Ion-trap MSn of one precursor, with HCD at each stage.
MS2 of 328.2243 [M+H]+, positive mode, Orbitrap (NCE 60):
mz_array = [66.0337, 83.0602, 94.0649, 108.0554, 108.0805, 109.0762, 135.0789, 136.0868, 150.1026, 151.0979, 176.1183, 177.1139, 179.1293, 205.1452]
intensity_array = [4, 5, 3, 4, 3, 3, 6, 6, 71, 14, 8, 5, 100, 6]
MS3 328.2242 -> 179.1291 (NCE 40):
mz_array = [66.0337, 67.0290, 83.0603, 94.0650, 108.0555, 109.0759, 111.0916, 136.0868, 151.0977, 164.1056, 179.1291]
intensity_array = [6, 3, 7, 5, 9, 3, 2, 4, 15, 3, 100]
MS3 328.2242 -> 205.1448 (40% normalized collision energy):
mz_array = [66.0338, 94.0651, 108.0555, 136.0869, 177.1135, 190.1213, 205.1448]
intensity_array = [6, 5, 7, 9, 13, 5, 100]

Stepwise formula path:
C17H26N7+ -(C8H11N3)-> C9H15N4+
C17H26N7+ -(C6H9N3)-> C11H17N4+
formula: C17H25N7
smiles: CCNc1cc(C)nc(N2CCN(c3ncc(CC)cn3)CC2)n1
name: N-Ethyl-2-[4-(5-ethylpyrimidin-2-yl)piperazin-1-yl]-6-methylpyrimidin-4-amine
